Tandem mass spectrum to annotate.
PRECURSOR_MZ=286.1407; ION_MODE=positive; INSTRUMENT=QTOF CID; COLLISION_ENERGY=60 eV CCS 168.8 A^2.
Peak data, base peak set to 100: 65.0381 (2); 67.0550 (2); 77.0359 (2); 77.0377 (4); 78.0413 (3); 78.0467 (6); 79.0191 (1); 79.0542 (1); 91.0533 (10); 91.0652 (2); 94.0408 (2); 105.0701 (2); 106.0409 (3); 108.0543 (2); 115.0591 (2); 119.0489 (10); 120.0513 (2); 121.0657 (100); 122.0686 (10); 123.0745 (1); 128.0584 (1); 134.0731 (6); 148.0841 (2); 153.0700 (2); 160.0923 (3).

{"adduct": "[M+Na]+", "neutral_mass": "263.1521", "precursor_ion": "C15H21NNaO3+", "fragments": "121.0657 C8H9O+; 119.0489 C8H7O+; 91.0533 C7H7+", "diagnostic_ions": "77.0377 = phenyl", "formula": "C15H21NO3", "rdbe": "6", "groups": "amide, methoxy, benzene ring", "smiles": "COCC(=O)NC1(c2ccc(OC)cc2)CCCC1"}
